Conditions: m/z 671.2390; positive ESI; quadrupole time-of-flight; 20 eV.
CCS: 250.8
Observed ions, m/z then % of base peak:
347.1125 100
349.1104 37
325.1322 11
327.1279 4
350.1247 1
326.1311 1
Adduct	[2M+Na]+
Formula	C16H21ClN2O3
